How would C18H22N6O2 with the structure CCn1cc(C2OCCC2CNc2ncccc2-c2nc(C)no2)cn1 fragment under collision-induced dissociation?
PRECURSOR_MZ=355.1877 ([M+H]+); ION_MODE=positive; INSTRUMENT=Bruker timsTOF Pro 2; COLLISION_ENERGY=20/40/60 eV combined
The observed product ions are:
78.0347:12[C5H4N+] 81.0457:2[C4H5N2+] 93.0454:5[C5H5N2+] 94.0655:3[C6H8N+] 106.0293:28[C6H4NO+] 109.0767:4[C6H9N2+] 121.0401:4[C6H5N2O+] 121.0766:4[C7H9N2+] 133.0402:33[C7H5N2O+] 137.1081:3[C8H13N2+] 148.0512:17[C7H6N3O+] 149.1080:5[C9H13N2+] 161.1080:2[C10H13N2+] 167.1186:66[C9H15N2O+] 179.1187:29[C10H15N2O+] 189.0777:100[C9H9N4O+] 355.1885:7[C18H23N6O2+]
Collision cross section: 187.6
